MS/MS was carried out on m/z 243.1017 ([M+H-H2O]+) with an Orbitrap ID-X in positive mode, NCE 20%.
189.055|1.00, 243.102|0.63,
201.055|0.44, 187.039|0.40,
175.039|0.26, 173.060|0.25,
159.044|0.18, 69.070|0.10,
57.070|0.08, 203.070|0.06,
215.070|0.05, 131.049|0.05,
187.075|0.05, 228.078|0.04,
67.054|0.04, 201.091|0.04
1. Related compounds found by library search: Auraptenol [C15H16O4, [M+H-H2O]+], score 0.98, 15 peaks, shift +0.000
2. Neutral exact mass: 260.1049
3. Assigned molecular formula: C15H16O4
4. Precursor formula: C15H15O3+
5. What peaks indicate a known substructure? 69.070 = prenyl cation
6. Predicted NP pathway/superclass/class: Shikimates and Phenylpropanoids / Coumarins / Simple coumarins
7. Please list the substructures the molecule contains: alcohol, methoxy, benzene ring
8. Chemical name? Micromarin F
9. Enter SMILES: c1cc2ccc(OC)c(CC=C(C)CO)c2oc1=O
10. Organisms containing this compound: Micromelum minutum
